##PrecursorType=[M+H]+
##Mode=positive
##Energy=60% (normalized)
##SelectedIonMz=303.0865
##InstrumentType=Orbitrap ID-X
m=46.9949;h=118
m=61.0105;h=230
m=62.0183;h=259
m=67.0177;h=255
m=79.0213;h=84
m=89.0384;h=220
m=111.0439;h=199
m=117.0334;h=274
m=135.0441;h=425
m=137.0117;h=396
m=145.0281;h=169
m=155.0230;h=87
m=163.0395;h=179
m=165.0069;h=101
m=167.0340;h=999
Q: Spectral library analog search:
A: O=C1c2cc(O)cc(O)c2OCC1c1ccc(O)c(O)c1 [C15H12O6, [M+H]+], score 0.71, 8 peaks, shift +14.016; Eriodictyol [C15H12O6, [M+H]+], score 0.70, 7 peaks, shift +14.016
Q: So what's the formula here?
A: C16H14O6
Q: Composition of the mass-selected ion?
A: C16H15O6+
Q: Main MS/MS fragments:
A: 167.0340 C8H7O4+; 135.0441 C8H7O2+; 117.0334 C8H5O+; 111.0439 C6H7O2+; 89.0384 C7H5+
Q: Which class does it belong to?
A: O-methylated flavonoids
Q: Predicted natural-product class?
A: Shikimates and Phenylpropanoids / Flavonoids / Flavanones
Q: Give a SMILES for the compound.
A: COc1cc(O)c2c(c1)OC(c1cc(O)cc(O)c1)CC2=O
Q: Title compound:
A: Blumeatin
Q: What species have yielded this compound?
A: Vitex agnus-castus, Dodonaea viscosa
